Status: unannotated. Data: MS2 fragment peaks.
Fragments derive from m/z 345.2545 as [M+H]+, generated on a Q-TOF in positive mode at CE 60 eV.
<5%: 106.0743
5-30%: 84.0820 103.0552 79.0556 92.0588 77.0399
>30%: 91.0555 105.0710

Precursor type [M+H]+; M(neutral) = 345.2545 - 1.0073 = 344.2472 Da.
Only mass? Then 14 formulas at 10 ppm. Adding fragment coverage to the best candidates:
C18H33FN2O3 -0.9 ppm, 100%
C21H32N2O2 +2.5 ppm, 100%
C14H29FN8O +6.9 ppm, 97%
Rather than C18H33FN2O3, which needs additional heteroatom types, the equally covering C21H32N2O2 is selected (+2.5 ppm, RDBE 7).
My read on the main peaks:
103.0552 C8H7+, loss of C13H26N2O2
91.0555 C7H7+, loss of C14H26N2O2; benzyl/tropylium
84.0820 C5H10N+, loss of C16H23NO2; tetrahydropyridinium (piperidine type)
79.0556 C6H7+, loss of C15H26N2O2
77.0399 C6H5+, loss of C15H28N2O2; phenyl
Substructures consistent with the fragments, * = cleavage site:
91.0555 *C(*)c1ccccc1
84.0820 *C1CCN(*)CC1
79.0556 *c1ccccc1
77.0399 *c1ccccc1
The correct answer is 3-methyl-N-[1-(2-methylpropanoyl)piperidin-4-yl]-2-phenylpentanamide, C21H32N2O2, SMILES CCC(C)C(C(=O)NC1CCN(C(=O)C(C)C)CC1)c1ccccc1.
A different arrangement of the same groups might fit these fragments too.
